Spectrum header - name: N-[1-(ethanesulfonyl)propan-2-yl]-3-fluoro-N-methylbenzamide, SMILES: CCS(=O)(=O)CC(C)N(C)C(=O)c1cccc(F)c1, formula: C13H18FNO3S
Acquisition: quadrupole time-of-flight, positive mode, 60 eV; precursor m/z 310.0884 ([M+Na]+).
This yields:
STRONG, >30%: m/z 123.0248 [C7H4FO+], 95.0294 [C6H4F+], 115.0548
MEDIUM, 5-30%: m/z 91.0557, 116.0647, 75.0195
WEAK, <5%: m/z 74.0153 [C6H2+], 104.0627, 148.0603, 119.0869, 158.0779, 85.0432, 121.0650
